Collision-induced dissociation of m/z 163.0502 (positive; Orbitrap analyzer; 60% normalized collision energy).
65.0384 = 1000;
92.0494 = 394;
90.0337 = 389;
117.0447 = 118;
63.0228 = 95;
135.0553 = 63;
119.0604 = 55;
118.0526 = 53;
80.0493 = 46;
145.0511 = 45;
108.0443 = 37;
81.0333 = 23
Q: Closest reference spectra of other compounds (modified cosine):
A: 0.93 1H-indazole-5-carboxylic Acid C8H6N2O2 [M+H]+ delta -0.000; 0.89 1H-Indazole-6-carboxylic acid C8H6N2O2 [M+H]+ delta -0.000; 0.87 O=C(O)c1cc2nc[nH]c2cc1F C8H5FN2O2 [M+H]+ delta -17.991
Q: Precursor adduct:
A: [M+H]+
Q: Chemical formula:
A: C8H6N2O2
Q: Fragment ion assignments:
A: 135.0553 C7H7N2O+; 119.0604 C7H7N2+; 118.0526 C7H6N2+; 117.0447 C7H5N2+
Q: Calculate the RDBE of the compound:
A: 7
Q: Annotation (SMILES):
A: O=C(O)c1cccc2[nH]ncc12
Q: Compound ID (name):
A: 1H-Indazole-4-carboxylic Acid
